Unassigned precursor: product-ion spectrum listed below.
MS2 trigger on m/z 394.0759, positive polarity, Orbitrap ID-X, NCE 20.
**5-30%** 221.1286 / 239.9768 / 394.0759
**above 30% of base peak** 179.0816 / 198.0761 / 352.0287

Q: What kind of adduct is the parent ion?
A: [M+H]+
Q: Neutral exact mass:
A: 393.0688
Q: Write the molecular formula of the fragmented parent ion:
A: C17H21BrN3O3+
Q: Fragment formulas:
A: 352.0287 C14H15BrN3O3+; 239.9768 C8H7BrN3O+; 221.1286 C12H17N2O2+; 179.0816 C9H11N2O2+
Q: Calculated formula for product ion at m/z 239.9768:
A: C8H7BrN3O+
Q: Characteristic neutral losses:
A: C3H6 (propene) to 352.0287
Q: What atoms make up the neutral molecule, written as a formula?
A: C17H20BrN3O3
Q: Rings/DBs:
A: 9
Q: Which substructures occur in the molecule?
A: amide, pyridine, aryl bromide
Q: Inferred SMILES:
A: CC(C)N(C(=O)c1coc(C2CCOCC2)n1)c1ccc(Br)cn1
